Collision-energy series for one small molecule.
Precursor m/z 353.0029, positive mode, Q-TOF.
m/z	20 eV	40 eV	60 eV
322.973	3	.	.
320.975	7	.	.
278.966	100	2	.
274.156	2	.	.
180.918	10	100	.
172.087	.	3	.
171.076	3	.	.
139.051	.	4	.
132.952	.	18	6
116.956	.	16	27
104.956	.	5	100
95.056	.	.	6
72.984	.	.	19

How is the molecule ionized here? [M+H]+. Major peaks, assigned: 278.966 C8H8ClN2O3S2+; 180.918 C4H2ClO2S2+; 116.956 C4H2ClS+. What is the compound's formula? C11H13ClN2O5S2. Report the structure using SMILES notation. COC(=O)CC1C(=O)NCCN1S(=O)(=O)c1ccc(Cl)s1.
